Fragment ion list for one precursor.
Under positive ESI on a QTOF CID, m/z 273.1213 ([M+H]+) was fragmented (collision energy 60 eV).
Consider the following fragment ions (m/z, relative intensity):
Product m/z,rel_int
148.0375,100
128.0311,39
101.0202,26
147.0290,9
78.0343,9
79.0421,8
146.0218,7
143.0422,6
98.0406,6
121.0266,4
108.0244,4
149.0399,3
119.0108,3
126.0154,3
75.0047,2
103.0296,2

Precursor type [M+H]+; M(neutral) = 273.1213 - 1.0073 = 272.1140 Da.
Tolerance 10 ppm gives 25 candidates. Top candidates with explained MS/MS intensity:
C13H15F3N2O +1.4 ppm, 93%
C7H17FN4O6 +3.0 ppm, 68%
C7H20N4O5S -5.2 ppm, 63%
C6H12F4N8 +7.0 ppm, 66%
C10H16N4O5 +7.2 ppm, 71%
Formula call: C13H15F3N2O | +1.4 ppm | RDBE 6
Reading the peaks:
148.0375 C6H5F3N+, loss of C7H11NO
147.0290 C6H4F3N+, loss of C7H12NO
146.0218 C6H3F3N+, loss of C7H13NO
128.0311 C6H4F2N+, loss of C7H12FNO
108.0244 C6H3FN+, loss of C7H13F2NO
79.0421 C5H5N+, loss of C8H11F3NO
78.0343 C5H4N+, loss of C8H12F3NO
Fragment-to-structure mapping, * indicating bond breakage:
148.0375 *c1ccncc1C(F)(F)F
147.0290 *c1ccncc1C(F)(F)F
146.0218 *c1ccncc1C(F)(F)F
79.0421 *c1ccncc1*
So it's CCC1(CNC(=O)c2ccncc2C(F)(F)F)CC1, which fits C13H15F3N2O.
